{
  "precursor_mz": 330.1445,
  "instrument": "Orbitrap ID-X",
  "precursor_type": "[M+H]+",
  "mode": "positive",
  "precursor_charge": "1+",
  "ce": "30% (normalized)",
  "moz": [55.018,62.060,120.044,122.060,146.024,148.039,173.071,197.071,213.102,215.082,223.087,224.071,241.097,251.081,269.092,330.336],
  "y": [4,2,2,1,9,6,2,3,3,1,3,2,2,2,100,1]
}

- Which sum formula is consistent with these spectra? C17H19N3O4
- What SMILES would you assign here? CON(C)C(=O)c1ccccc1NC(=O)c1noc2c1CCCC2
